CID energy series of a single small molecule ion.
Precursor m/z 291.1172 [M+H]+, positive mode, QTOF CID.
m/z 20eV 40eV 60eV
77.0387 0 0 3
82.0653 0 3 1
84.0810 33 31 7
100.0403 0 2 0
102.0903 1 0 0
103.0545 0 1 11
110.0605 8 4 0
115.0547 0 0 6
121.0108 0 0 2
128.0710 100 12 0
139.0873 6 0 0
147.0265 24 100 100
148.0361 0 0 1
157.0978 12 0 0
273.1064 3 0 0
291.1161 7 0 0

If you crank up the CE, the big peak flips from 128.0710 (C6H10NO2+) to 147.0265 (C9H7S+).
What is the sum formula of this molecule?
C15H18N2O2S
Proposed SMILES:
N(Cc1cc2ccccc2s1)C(=O)N1CCC(C)(O)C1
